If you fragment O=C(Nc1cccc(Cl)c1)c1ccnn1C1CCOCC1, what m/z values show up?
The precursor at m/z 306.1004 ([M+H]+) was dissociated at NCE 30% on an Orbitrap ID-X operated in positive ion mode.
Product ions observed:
43.018 89 C2H3O+
57.070 118 C4H9+
67.054 200 C5H7+
85.064 165 C5H9O+
95.024 999 C4H3N2O+
113.034 702
222.043 355 C10H9ClN3O+
234.043 24 C11H9ClN3O+
